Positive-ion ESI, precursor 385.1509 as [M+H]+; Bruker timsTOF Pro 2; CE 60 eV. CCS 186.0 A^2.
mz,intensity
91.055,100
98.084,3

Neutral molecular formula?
C17H22F2N4O2S
Resolved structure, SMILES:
O=S(=O)(c1cnn(CC(F)F)c1)N1CCCN(Cc2ccccc2)CC1
